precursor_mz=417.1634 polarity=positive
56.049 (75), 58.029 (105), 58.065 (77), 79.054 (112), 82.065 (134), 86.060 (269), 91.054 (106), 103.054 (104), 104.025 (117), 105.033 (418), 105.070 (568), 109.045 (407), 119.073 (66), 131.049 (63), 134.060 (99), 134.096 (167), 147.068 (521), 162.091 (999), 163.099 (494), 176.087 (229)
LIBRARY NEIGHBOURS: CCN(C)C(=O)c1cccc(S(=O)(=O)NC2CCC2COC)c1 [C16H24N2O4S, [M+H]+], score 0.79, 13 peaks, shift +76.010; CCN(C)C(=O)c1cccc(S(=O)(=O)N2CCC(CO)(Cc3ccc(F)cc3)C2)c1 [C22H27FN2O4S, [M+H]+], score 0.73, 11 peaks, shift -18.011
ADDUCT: [M+H-H2O]+
FORMULA: C22H27FN2O4S
FRAGMENTS: 176.087 C11H11FN+; 163.099 C10H13NO+; 162.091 C10H12NO+; 147.068 C9H9NO+; 109.045 C7H6F+; 105.070 C8H9+; 105.033 C7H5O+; 86.060 C4H8NO+
DIAGNOSTIC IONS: 109.045 = fluorobenzyl, 105.033 = benzoyl
SMILES: CCN(C)C(=O)c1cccc(S(=O)(=O)N2CCC(O)(Cc3ccccc3F)CC2)c1
INSTRUMENT: Orbitrap ID-X
COLLISION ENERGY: 60% (normalized)
